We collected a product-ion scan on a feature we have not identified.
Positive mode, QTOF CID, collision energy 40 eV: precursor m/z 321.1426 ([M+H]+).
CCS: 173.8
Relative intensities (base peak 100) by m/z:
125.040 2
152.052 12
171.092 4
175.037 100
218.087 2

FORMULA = C14H19F3N2O3
SMILES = C(O)CNC(=O)NCc1ccc(OC(C)C)cc1C(F)(F)F
